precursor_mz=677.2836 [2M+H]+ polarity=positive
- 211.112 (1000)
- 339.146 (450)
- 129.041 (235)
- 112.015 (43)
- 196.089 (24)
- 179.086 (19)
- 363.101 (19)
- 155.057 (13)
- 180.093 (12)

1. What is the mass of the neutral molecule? 338.1379
2. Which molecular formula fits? C18H18N4O3
3. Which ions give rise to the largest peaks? 339.146 C18H19N4O3+, 211.112 C15H15O+, 129.041 C3H5N4O2+, 112.015 C3H2N3O2+
4. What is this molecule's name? N-(1-{2'-methoxy-[1,1'-biphenyl]-4-yl}ethyl)-5-oxo-2,5-dihydro-1H-1,2,4-triazole-3-carboxamide
5. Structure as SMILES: COc1ccccc1-c1ccc(C(C)NC(=O)c2nc(=O)[nH][nH]2)cc1
6. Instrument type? Bruker timsTOF Pro 2
7. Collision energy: stepped 20/40/60 eV
8. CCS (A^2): 254.5
